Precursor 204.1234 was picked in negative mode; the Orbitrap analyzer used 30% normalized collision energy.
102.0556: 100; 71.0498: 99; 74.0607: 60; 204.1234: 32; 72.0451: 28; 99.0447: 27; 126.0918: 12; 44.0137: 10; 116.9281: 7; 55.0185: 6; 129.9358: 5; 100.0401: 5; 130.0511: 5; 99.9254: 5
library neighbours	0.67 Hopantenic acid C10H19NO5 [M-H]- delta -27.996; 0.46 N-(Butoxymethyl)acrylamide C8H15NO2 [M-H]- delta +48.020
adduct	[M-H]-
candidate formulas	C10H20FNS (+3.1 ppm), C9H19NO4 (-3.6 ppm)
formula	C9H19NO4
precursor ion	C9H18NO4-
fragments	102.0556 C4H8NO2-, 74.0607 C3H8NO-, 71.0498 C4H7O-
smiles	CC(C)(CO)C(O)C(=O)NCCCO
